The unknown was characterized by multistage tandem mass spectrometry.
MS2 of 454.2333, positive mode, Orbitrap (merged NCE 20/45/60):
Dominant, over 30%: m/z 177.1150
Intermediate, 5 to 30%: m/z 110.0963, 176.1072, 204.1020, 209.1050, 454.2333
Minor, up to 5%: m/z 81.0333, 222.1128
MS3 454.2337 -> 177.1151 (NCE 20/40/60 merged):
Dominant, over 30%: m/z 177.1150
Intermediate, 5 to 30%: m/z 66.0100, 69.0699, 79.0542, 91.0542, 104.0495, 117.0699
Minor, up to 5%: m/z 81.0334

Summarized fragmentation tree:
C25H32N3O5+ -(C14H17N2O4)-> C11H15NO+
- Adduct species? [M+H]+
- Molecular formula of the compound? C25H31N3O5
- Best-matching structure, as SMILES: c1(-c2noc(-c3cc(OC)nc(C4CCCC4)c3)n2)cc(C)c(OCC(O)CO)c(CC)c1
- Known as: Cenerimod
